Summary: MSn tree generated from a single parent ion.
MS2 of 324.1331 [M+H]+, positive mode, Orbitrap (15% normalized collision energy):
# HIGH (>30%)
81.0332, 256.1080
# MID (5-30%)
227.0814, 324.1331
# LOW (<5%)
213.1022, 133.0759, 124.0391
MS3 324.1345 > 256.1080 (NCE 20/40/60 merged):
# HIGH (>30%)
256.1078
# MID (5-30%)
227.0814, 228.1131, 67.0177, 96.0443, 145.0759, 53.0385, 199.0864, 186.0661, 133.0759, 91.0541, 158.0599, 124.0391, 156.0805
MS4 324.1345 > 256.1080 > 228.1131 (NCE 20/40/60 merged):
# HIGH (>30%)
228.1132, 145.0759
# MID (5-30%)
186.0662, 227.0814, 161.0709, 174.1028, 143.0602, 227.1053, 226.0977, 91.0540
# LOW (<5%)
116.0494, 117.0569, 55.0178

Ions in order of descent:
C18H18N3O3+ -(C4H4O)-> C14H14N3O2+ -(CO)-> C13H14N3O+
Chemical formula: C18H17N3O3. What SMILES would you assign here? Cc1ccc(-c2noc(C3CC(=O)N(Cc4ccco4)C3)n2)cc1.
